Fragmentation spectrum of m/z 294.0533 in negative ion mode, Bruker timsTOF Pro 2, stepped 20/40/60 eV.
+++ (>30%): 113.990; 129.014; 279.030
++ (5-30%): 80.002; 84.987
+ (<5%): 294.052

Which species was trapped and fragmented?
[M-H]-
Formula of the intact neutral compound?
C10H12F3N3O2S
Parent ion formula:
C10H11F3N3O2S-
List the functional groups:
methoxy, urea, thiazole, trifluoromethyl
Please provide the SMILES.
c1nc(NC(=O)NCC2CC2C(F)(F)F)sc1OC
